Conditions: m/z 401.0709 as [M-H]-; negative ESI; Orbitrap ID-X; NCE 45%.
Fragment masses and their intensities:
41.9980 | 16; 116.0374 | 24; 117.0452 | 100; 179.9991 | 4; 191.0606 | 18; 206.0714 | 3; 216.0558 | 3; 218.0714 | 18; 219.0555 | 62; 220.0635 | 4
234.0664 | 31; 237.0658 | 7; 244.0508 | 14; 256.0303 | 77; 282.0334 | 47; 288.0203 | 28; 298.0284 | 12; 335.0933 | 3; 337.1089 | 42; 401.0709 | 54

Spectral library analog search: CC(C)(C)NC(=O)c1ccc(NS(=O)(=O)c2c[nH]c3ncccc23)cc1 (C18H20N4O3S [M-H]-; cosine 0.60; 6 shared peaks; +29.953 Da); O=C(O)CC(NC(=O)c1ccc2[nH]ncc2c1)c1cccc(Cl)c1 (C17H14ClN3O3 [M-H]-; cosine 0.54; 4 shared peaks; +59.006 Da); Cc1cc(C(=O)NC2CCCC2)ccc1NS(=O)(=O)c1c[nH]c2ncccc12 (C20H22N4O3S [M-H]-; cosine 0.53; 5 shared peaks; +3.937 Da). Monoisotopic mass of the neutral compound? 402.0787. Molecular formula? C21H14N4O3S. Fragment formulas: 282.0334 C14H8N3O2S-, 256.0303 C13H8N2O2S-, 117.0452 C7H5N2-. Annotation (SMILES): N#Cc1ccc(NS(=O)(=O)c2cccc(-c3nc(-c4ccccc4)no3)c2)cc1. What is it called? N-(4-CYANOPHENYL)-3-(3-PHENYL-1,2,4-OXADIAZOL-5-YL)BENZENE-1-SULFONAMIDE.
